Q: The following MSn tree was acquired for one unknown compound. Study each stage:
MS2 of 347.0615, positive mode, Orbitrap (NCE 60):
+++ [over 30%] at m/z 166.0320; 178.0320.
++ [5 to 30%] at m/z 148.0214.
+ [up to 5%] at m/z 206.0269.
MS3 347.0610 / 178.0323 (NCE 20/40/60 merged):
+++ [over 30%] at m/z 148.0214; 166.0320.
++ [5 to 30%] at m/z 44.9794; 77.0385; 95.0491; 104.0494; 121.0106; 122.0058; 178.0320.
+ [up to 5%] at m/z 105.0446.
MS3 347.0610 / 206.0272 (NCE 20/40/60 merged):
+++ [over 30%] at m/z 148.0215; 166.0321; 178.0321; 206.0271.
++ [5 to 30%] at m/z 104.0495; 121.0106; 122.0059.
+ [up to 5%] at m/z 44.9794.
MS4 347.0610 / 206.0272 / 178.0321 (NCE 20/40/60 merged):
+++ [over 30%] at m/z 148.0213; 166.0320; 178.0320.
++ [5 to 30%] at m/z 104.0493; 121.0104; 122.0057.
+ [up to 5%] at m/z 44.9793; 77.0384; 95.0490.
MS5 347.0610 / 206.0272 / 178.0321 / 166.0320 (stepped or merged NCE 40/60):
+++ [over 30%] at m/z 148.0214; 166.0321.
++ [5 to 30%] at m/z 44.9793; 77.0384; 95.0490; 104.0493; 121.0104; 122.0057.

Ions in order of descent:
C17H16ClN2O2S+, minus C8H8ClNO gives C9H8NOS+
C17H16ClN2O2S+, minus C7H8ClN gives C10H8NO2S+, minus CO gives C9H8NOS+, minus C gives C8H8NOS+
1. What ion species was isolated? [M+H]+
2. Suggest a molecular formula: C17H15ClN2O2S
3. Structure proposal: Cc1ccc(Cl)cc1NC(=O)Cn1ccc2sc(C)cc2c1=O
